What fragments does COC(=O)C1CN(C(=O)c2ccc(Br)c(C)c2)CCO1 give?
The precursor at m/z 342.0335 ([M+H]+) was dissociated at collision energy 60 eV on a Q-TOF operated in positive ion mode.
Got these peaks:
89.039:27 90.047:48 168.965:100 196.962:32
